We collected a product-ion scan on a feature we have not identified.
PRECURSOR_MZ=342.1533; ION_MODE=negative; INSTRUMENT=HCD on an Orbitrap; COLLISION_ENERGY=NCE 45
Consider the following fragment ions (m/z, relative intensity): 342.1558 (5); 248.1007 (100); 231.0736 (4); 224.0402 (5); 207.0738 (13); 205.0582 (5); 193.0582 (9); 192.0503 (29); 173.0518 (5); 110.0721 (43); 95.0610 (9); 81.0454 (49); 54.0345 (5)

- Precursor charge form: [M-H]-
- So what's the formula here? C18H19F2N5
- Resolved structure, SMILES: Cc1cn[nH]c1CNC1CCc2nc(-c3ccc(F)cc3F)cn2C1
